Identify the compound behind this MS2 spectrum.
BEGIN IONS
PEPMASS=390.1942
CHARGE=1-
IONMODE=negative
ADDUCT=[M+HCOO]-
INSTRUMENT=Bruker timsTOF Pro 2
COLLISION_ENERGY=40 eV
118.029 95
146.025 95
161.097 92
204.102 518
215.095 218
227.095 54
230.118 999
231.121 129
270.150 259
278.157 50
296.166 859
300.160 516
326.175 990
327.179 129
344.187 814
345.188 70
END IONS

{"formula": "C20H27NO4", "smiles": "O=C(NC1CC(O)C12CCOCC2)c1cccc(OC2CCCC2)c1"}
